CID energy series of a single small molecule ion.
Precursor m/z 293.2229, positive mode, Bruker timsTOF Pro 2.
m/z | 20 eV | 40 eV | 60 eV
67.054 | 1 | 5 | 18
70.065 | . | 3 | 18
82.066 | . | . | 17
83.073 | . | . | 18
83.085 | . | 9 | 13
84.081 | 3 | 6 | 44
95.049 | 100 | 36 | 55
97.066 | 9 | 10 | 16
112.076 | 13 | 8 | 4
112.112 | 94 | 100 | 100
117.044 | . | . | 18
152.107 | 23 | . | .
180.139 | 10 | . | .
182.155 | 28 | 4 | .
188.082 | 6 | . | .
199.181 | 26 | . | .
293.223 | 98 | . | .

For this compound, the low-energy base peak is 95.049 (C6H7O+) and the high-energy base peak is 112.112 (C7H14N+).
adduct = [M+H]+
formula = C17H28N2O2
smiles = CCC1CN(C(=O)C(C)C)CCC1NCc1occc1C
